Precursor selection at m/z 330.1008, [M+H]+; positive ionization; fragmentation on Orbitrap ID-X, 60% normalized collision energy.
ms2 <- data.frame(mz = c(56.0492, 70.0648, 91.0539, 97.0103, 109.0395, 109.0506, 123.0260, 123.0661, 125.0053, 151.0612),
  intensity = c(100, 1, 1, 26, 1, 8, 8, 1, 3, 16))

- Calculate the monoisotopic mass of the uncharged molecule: 329.0946
- Candidate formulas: C10H15F4N5OS (+0.5 ppm), C7H16F5N5O2S (-2.9 ppm), C15H15N5O2S (-3.4 ppm), C9H14F3N5O5 (-3.6 ppm); 29 CHNOPSFCl formulas within 5 ppm
- Determine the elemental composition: C15H15N5O2S
- 2D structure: Cc1cc(OC2CN(C(=O)Cc3ccsc3)C2)n2ncnc2n1
